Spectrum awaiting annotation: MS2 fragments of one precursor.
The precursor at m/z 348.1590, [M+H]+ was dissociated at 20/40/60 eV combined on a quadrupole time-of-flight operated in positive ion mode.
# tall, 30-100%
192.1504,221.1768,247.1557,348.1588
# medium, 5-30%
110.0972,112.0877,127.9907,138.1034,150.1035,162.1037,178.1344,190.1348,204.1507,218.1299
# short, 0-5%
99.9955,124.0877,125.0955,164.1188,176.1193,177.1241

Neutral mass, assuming [M+H]+: 348.1590 - 1.0073 = 347.1517 Da.
Mass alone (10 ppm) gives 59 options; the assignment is C17H22ClN5O, error +1.3 ppm, RDBE 9.
Assigned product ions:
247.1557 C13H19N4O+, loss of C4H4ClN
221.1768 C12H21N4+, loss of C5H2ClNO
192.1504 C11H18N3+, loss of C6H5ClN2O
190.1348 C11H16N3+, loss of C6H7ClN2O
150.1035 C8H12N3+, loss of C9H11ClN2O
Here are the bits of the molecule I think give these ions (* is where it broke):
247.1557 *C(=O)N1CC(c2nc(C(C)C)n[nH]2)C(C2CC2)C1
221.1768 *N1CC(c2nc(C(C)C)n[nH]2)C(C2CC2)C1
What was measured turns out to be CC(C)c1n[nH]c(C2CN(C(=O)c3cc(Cl)c[nH]3)CC2C2CC2)n1, i.e. C17H22ClN5O.
